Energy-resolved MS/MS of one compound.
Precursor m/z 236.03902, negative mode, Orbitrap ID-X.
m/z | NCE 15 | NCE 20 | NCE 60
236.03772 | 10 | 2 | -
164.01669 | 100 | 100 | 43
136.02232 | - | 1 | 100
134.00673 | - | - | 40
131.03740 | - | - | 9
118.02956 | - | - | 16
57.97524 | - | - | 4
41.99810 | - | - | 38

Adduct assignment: [M-H]-
Fragment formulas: 136.02232 C7H6NS-, 134.00673 C7H4NS-, 118.02956 C7H4NO-, 41.99810 CNO-
Identify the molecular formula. C11H11NO3S
Inferred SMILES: O=C(O)CCN1C(=O)CSc2ccccc21
